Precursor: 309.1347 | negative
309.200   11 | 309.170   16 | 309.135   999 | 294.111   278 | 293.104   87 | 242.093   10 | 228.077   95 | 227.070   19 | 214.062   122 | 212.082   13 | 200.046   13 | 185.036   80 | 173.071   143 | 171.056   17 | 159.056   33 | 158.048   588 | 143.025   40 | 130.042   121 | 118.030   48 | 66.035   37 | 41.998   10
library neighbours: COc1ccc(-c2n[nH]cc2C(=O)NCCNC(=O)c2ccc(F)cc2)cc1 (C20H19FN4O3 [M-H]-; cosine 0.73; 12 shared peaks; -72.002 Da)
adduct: [M-H]-
formula: C17H18N4O2
precursor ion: C17H17N4O2-
groups: amide; methoxy; benzene ring; pyrazole
smiles: COc1ccc(-c2[nH]ncc2C(=O)NCCn2cccc2)cc1
instrument: Orbitrap ID-X
collision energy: NCE 20/45/60 merged
